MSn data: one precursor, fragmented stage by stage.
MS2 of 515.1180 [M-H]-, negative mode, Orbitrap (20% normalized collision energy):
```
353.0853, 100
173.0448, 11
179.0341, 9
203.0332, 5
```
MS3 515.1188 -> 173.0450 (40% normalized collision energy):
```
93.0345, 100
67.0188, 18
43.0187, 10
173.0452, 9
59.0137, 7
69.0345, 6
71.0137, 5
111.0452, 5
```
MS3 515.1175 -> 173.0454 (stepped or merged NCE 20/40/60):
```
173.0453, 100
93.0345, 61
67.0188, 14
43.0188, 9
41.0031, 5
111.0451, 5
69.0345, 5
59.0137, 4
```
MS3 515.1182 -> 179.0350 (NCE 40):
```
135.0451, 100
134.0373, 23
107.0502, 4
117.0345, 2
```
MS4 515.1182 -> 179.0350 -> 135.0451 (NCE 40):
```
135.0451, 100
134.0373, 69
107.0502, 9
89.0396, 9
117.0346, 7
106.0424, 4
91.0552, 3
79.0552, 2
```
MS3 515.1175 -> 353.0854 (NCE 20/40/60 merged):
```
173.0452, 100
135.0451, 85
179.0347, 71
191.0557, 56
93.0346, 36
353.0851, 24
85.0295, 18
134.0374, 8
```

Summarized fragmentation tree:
C25H23O12- -(C18H14O7)-> C7H9O5-
C25H23O12- -(C18H14O7)-> C7H9O5-
C25H23O12- -(C16H16O8)-> C9H7O4- -(CO2)-> C8H7O2-
C25H23O12- -(C9H6O3)-> C16H17O9-
Which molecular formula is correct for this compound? C25H24O12
Molecule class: Alcohols and polyols
Biosynthetic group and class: Shikimates and Phenylpropanoids; Phenylpropanoids (C6-C3)
Tentative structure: O=C(C=Cc1ccc(O)c(O)c1)OC1CC(O)(C(=O)O)CC(O)C1OC(=O)C=Cc1ccc(O)c(O)c1
